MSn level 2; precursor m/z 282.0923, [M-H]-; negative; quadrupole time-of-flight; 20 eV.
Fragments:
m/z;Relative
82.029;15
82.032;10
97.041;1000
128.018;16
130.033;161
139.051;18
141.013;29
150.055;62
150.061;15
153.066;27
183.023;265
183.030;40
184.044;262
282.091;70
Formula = C12H17N3O3S
Precursor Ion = C12H16N3O3S-
Fragments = 184.044 C8H10NO2S-, 183.023 C7H7N2O2S-, 97.041 C4H5N2O-
Groups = amide, thioether
Smiles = Cc1cc(NC(=O)C(C)SCC(=O)NC2CC2)no1
